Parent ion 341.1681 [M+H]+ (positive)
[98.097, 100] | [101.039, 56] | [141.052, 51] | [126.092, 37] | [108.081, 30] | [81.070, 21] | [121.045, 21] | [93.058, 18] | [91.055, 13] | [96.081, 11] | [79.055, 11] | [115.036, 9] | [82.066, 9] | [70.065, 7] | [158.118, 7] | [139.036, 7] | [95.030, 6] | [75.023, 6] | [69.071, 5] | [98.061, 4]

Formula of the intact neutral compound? C17H22F2N2O3. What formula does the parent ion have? C17H23F2N2O3+. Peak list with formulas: 141.052 C8H7F2+, 126.092 C7H12NO+, 121.045 C8H6F+, 98.097 C6H12N+, 96.081 C6H10N+, 93.058 C6H7N+, 91.055 C7H7+, 81.070 C6H9+. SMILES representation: CC(NC(=O)N1CCC(C(=O)OC)C(C)C1)c1cccc(F)c1F. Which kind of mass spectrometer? Bruker timsTOF Pro 2. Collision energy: 60 eV. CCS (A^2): 176.4.
